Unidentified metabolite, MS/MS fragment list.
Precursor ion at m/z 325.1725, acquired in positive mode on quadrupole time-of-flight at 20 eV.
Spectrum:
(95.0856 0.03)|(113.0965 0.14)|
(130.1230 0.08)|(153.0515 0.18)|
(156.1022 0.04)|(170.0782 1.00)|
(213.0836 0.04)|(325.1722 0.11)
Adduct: [M+H]+
Neutral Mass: 324.1649
Formula: C17H22F2N2O2
Smiles: CC(NC(=O)NC1CC1c1cccc(F)c1F)C1CCOCC1
